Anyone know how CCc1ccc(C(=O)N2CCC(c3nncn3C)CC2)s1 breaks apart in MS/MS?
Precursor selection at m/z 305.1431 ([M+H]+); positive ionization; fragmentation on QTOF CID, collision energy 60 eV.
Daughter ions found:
| m/z | rel. int. | ion |
|---|---|---|
| 67.055 | 8 | C5H7+ |
| 69.987 | 3 |  |
| 77.039 | 22 |  |
| 78.046 | 10 |  |
| 94.996 | 4 | C5H3S+ |
| 96.003 | 47 | C5H4S+ |
| 108.057 | 3 | C5H6N3+ |
| 111.027 | 15 | C6H7S+ |
| 122.072 | 8 | C6H8N3+ |
| 123.080 | 4 |  |
| 123.998 | 48 |  |
| 134.072 | 3 | C7H8N3+ |
| 139.022 | 100 | C7H7OS+ |
| 141.018 | 6 |  |
| 150.103 | 3 | C8H12N3+ |
Ion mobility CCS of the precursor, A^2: 171.9
